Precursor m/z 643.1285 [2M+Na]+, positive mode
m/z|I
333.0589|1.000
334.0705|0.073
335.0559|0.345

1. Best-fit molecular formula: C12H14ClF3N2O2
2. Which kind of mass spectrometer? Bruker timsTOF Pro 2
3. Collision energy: 20/40/60 eV combined
4. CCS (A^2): 242.3
